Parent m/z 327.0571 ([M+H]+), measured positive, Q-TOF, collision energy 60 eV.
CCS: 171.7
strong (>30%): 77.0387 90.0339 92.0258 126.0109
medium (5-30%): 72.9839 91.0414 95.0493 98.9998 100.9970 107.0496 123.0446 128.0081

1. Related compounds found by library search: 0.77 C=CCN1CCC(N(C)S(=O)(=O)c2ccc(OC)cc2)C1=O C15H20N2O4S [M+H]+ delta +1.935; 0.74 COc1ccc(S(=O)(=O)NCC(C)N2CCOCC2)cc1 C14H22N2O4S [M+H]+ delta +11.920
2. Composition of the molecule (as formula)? C14H15ClN2O3S
3. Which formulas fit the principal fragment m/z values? 126.0109 C6H5ClN+, 90.0339 C6H4N+, 77.0387 C6H5+
4. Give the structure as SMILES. COc1ccc(S(=O)(=O)N(C)Cc2ccc(Cl)cn2)cc1
5. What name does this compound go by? N-[(5-chloropyridin-2-yl)methyl]-4-methoxy-N-methylbenzene-1-sulfonamide
